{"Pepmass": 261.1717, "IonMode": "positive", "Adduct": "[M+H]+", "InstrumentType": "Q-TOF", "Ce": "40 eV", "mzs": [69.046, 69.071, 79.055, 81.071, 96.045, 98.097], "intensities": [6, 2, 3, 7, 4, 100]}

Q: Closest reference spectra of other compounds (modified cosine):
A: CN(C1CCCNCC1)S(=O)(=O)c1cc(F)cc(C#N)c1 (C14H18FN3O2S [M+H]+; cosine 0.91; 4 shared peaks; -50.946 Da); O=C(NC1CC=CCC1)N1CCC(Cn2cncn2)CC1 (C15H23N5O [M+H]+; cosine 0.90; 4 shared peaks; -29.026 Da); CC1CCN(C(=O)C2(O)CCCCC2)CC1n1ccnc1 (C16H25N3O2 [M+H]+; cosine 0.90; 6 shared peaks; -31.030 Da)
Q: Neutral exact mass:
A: 260.1637
Q: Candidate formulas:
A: C14H20N4O (+2.7 ppm), C9H20F4N4 (+7.7 ppm), C13H24O5 (+7.9 ppm); 8 CHNOPSFCl formulas within 10 ppm
Q: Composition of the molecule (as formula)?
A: C14H20N4O
Q: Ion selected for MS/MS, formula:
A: C14H21N4O+
Q: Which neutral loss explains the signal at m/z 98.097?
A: C8H9N3O
Q: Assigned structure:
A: CC1CCN(C(=O)CCCC#N)CC1n1ccnc1
